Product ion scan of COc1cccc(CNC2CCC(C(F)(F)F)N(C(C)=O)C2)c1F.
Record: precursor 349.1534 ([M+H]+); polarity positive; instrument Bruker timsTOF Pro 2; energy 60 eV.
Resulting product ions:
77.039   7
83.030   22
85.045   4
89.039   2
91.055   13
95.030   4
96.038   41
98.022   3
105.038   16
109.046   77
110.021   3
112.056   4
123.025   5
124.034   24
132.063   8
139.056   100
152.069   67
